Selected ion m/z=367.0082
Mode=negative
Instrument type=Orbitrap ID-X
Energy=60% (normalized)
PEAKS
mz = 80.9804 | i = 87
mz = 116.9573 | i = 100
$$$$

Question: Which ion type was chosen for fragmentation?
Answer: [M+Cl]-
Question: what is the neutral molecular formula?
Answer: C16H13ClN2O2S
Question: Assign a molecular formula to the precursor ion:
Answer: C16H13Cl2N2O2S-
Question: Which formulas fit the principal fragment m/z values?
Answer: 116.9573 C4H2ClS-; 80.9804 C4HS-
Question: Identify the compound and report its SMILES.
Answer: Cc1coc(-c2cc(NC(=O)c3ccc(Cl)s3)ccc2C)n1
